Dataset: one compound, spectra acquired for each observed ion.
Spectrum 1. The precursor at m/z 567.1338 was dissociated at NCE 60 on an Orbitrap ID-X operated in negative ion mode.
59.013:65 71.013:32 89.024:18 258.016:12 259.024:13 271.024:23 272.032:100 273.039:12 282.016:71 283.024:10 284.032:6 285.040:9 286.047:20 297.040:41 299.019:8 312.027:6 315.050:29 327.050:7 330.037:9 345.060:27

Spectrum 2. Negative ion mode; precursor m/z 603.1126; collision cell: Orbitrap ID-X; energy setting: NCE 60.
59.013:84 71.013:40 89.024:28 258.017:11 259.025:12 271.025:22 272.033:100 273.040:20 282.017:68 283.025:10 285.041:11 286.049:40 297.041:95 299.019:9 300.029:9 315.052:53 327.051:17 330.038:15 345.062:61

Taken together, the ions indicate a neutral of 568.1411 from 567.1338 as [M-H]-, 568.1432 from 603.1126 as [M+Cl]-.
{"formula": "C25H28O15", "fragments": "from the [M-H]- precursor, 297.040 C16H9O6-; 282.016 C15H6O6-; 272.032 C14H8O6-; 71.013 C3H3O2-; 59.013 C2H3O2-", "class": "Organoheterocyclic compounds > Benzopyrans", "smiles": "COc1cc2c(=O)c3c(O)c(C4OC(CO)C(O)C(O)C4OC4OCC(O)(CO)C4O)c(O)cc3oc2cc1O", "name": "Polygalaxanthone XI", "reported_from": "Polygala tenuifolia"}
